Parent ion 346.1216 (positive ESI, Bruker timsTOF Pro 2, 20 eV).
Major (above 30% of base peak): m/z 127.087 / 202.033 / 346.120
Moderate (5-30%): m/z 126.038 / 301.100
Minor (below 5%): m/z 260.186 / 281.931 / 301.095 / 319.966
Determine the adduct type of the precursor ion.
[M+H]+
Identify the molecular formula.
C17H19N3O3S
What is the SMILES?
Cc1nc(-c2cccc(C(=O)N3CCCC(O)(C(N)=O)C3)c2)cs1
